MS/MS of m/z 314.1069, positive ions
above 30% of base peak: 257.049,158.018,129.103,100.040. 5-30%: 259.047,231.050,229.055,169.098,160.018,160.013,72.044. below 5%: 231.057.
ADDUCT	[M+H]+
FORMULA	C14H17ClFN3O2
FRAGMENTS	257.049 C11H11ClFN2O2+; 229.055 C10H11ClFN2O+; 169.098 C8H13N2O2+; 158.018 C7H6ClFN+; 129.103 C6H13N2O+; 100.040 C4H6NO2+; 72.044 C3H6NO+
SMILES	CN(CC(=O)NC1CC1)C(=O)CNc1ccc(Cl)cc1F
INSTRUMENT	Bruker timsTOF Pro 2
COLLISION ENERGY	20 eV
CCS	171.5
